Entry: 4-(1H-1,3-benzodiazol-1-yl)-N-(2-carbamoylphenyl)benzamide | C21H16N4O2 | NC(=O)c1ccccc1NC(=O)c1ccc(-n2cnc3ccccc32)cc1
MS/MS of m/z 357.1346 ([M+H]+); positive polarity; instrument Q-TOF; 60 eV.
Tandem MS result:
high: 90.0342 146.0245 193.0767 220.0877
mid: 65.0390 92.0501 166.0658 192.0692 221.0716 340.1085
low: 139.0544
